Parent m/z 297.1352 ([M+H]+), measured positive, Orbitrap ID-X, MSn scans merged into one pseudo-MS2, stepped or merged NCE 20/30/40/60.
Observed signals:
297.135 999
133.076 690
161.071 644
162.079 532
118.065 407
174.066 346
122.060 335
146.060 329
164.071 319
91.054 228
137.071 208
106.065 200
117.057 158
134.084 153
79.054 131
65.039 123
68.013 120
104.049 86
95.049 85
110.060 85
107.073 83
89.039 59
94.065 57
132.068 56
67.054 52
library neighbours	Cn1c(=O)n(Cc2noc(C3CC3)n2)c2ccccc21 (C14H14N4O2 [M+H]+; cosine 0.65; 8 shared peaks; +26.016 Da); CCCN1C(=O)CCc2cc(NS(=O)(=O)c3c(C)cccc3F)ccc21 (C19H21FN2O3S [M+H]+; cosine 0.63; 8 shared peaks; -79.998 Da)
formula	C16H16N4O2
precursor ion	C16H17N4O2+
diagnostic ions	91.054 = benzyl/tropylium
smiles	Cc1cc(N=Nc2ccc3c(c2)CCC(=O)N3)c(N)cc1O
